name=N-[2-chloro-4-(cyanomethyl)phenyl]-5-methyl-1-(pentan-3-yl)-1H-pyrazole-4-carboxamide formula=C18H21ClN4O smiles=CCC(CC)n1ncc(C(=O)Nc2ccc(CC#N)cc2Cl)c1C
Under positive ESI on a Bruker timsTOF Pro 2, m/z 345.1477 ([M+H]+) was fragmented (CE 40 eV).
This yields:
mass/charge:
83.0611,109.0405,127.0190,140.0268,165.0218,167.0377,217.0170,275.0710
I:
8,87,4,100,8,2,14,14
Ion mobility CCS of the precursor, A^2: 182.6
